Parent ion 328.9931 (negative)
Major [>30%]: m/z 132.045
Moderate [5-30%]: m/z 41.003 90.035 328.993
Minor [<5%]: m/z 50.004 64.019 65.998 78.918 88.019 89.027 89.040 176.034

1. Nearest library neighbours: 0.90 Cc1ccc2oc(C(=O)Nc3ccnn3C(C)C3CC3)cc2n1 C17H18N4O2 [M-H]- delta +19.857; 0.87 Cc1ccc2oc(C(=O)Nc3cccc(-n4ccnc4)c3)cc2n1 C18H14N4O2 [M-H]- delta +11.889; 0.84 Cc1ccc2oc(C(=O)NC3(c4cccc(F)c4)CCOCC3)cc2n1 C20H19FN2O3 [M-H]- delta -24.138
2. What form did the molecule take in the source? [M-H]-
3. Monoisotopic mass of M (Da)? 330.0004
4. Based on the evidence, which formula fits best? C15H11BrN2O2
5. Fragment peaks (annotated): 132.045 C8H6NO-, 90.035 C6H4N-, 88.019 C6H2N-
6. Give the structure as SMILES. Cc1ccc2oc(C(=O)Nc3cccc(Br)c3)cc2n1
7. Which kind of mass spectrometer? Orbitrap ID-X, MSn scans merged into one pseudo-MS2
8. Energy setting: stepped or merged NCE 20/30/40/60
